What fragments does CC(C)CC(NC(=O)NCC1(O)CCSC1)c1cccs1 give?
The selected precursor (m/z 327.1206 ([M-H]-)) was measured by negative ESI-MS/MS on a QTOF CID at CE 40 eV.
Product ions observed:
82.9966 | 244 [C4H3S-];
104.0172 | 999 [C3H6NOS-];
109.0773 | 183 [C6H9N2-];
132.0475 | 36 [C5H10NOS-];
168.0845 | 97 [C9H14NS-];
168.0871 | 29;
194.0820 | 120
Collision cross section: 179.6
